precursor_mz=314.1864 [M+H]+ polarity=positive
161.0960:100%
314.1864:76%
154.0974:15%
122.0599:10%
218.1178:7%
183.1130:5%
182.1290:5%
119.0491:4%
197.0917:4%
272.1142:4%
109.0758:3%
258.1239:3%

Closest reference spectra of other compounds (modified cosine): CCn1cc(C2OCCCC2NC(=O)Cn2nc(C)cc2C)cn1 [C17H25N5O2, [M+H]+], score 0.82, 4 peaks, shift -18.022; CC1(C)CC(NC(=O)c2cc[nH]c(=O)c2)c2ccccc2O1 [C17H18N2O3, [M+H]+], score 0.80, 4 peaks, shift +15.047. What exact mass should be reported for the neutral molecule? 313.1790. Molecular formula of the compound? C18H23N3O2. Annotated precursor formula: C18H24N3O2+. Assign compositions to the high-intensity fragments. 258.1239 C14H16N3O2+, 218.1178 C13H16NO2+, 182.1290 C9H16N3O+, 161.0960 C11H13O+, 154.0974 C7H12N3O+, 122.0599 C7H8NO+, 119.0491 C8H7O+, 109.0758 C6H9N2+. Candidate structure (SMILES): Cc1n[nH]c(C)c1CC(=O)NC1CC(C)(C)Oc2ccccc21. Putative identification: 2-(3,5-dimethyl-1H-pyrazol-4-yl)-N-(2,2-dimethyl-3,4-dihydro-2H-1-benzopyran-4-yl)acetamide. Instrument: Orbitrap ID-X. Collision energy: NCE 20.
